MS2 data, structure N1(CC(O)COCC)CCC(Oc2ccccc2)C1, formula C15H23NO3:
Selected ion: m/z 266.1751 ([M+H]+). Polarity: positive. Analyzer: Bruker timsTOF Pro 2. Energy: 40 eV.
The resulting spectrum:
220.134 = 13 = C13H18NO2+
176.108 = 100 = C11H14NO+
109.089 = 17 = C7H11N+
108.081 = 19 = C7H10N+
86.061 = 21 = C4H8NO+
84.082 = 40 = C5H10N+
83.074 = 24 = C5H9N+
82.066 = 29 = C5H8N+
